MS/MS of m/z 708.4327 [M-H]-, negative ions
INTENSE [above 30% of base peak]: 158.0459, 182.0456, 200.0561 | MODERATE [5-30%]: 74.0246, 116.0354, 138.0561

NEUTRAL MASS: 709.4401
FORMULA: C38H63NO11
PRECURSOR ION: C38H62NO11-
FRAGMENTS: 200.0561 C8H10NO5-, 182.0456 C8H8NO4-, 158.0459 C6H8NO4-
DIAGNOSTIC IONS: 74.0246 = glycinate
GROUPS: carboxylic acid, ester, amide, alcohol, steroid-type tetracycle
NAME: Fasciculic acid C
SMILES: CC(O)(CC(=O)NCC(=O)O)CC(=O)OC1C(O)CC2(C)C3=C(CCC2C1(C)C)C1(C)CCC(C(CO)CCC(O)C(C)(C)O)C1(C)C(O)C3
REPORTED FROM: Hypholoma fasciculare
INSTRUMENT: Orbitrap ID-X
COLLISION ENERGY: 30% (normalized)
